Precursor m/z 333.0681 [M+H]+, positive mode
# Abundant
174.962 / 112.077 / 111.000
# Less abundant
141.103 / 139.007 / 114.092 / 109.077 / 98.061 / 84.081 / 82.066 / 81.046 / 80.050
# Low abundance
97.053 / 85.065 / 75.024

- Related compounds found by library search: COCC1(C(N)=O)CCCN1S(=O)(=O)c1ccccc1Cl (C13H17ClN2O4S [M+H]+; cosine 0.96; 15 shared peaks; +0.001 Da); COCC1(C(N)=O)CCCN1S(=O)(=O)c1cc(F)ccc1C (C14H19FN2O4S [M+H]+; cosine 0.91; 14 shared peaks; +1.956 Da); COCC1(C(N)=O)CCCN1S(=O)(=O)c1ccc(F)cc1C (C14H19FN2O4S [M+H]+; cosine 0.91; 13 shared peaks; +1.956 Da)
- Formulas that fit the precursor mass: C11H16N4O4S2 (-1.4 ppm), C13H17ClN2O4S (+3.2 ppm), C11H19ClFO6P (+4.9 ppm); 104 CHNOPSFCl formulas within 10 ppm
- Best-fit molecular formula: C13H17ClN2O4S
- Any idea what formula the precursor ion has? C13H18ClN2O4S+
- Interpreted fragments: 174.962 C6H4ClO2S+; 112.077 C6H10NO+; 111.000 C6H4Cl+
- Substructures: amide, methoxy, sulfonamide, benzene ring, pyrrolidine, aryl chloride
- Please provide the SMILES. COCC1(C(N)=O)CCCN1S(=O)(=O)c1ccc(Cl)cc1
- Which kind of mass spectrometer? Bruker timsTOF Pro 2
- Energy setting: 40 eV
- Collision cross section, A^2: 168.7
